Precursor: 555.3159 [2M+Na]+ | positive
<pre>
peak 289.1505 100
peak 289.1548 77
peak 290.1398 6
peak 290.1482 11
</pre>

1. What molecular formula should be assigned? C14H22N2O3
2. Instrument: Bruker timsTOF Pro 2
3. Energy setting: 20 eV
4. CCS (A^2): 230.7
